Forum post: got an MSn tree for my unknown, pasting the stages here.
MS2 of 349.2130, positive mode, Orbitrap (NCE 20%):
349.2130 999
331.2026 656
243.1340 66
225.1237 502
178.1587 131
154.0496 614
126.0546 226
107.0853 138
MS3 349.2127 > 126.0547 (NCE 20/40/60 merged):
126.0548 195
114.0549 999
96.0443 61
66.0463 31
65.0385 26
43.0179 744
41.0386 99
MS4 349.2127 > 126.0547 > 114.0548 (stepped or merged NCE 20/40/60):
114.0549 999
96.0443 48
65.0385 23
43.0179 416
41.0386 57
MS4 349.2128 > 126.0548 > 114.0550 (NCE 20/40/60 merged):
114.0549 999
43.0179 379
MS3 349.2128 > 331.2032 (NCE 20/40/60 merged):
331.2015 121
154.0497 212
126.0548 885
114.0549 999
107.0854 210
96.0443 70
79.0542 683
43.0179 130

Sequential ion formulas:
C19H29N2O4+ -(C13H21NO2)-> C6H8NO2+ -(C)-> C5H8NO2+
C19H29N2O4+ -(C13H21NO2)-> C6H8NO2+ -(C)-> C5H8NO2+
C19H29N2O4+ -(H2O)-> C19H27N2O3+
In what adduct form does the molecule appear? [M+H]+. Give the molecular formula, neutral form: C19H28N2O4. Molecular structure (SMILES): Cc1cc(COCC(=O)N2CC(C)(C)OC3(CC4CCC3C4)C2)no1.
